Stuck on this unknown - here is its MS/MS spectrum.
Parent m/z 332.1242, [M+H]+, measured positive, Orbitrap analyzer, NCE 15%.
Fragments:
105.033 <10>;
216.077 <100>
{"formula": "C16H17N3O5", "class": "Nucleosides, nucleotides, and analogues > Pyrimidine nucleosides > Pyrimidine 2-deoxyribonucleosides", "name": "N4-Benzoyl-2'-deoxycytidine", "smiles": "O=C(Nc1ccn(C2CC(O)C(CO)O2)c(=O)n1)c1ccccc1"}
